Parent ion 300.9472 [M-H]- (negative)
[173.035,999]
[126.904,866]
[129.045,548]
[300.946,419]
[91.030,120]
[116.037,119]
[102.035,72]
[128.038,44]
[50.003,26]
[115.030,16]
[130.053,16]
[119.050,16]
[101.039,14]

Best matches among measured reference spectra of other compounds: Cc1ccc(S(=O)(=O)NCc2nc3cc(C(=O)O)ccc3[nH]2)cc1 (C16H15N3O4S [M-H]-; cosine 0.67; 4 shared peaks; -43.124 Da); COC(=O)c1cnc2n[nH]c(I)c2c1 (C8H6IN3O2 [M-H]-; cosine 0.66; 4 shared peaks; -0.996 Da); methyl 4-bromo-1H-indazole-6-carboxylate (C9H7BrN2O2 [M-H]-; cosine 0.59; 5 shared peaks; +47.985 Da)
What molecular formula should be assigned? C9H7IN2O2
Precursor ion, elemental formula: C9H6IN2O2-
Major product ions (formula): 173.035 C9H5N2O2-; 129.045 C8H5N2-; 126.904 I-
What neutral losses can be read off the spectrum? HI (hydrogen iodide) to 173.035
Informative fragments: 126.904 = iodide
Please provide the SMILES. C(=O)(OC)c1cc2[nH]ncc2cc1I
MS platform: Orbitrap ID-X, MSn scans merged into one pseudo-MS2
CE: stepped or merged NCE 20/40/45/60
